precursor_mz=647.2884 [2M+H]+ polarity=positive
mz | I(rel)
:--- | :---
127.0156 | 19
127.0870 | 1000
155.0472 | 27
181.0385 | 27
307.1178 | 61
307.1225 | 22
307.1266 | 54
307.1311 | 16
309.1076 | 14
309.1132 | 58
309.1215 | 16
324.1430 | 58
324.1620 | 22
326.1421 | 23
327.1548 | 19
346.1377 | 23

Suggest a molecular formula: C16H22ClN3O2
Formula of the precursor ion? C32H45Cl2N6O4+
Please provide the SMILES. Clc1ccccc1CC(C)C(=O)NC1CCN(C(N)=O)CC1
What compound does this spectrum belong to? 4-[3-(2-chlorophenyl)-2-methylpropanamido]piperidine-1-carboxamide
Which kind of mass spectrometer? Bruker timsTOF Pro 2
Collision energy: 40 eV
CCS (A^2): 243.4
